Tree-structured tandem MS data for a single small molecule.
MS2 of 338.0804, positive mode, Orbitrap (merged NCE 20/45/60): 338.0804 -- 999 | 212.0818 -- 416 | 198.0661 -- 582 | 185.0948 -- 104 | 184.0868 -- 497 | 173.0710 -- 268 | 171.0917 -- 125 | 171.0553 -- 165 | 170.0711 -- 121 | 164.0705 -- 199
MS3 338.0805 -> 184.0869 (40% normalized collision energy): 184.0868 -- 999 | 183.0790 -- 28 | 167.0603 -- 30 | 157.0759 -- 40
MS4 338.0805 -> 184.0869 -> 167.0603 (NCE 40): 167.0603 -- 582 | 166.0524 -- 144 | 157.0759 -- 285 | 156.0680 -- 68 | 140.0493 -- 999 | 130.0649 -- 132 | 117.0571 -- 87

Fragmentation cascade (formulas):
C14H16N3O5S+ -(C3H6O5S)-> C11H10N3+ -(H3N)-> C11H7N2+
ADDUCT: [M+H]+
FORMULA: C14H15N3O5S
SMILES: CC(C(=O)Nc1cccc(-n2ccc(C(=O)O)n2)c1)S(C)(=O)=O
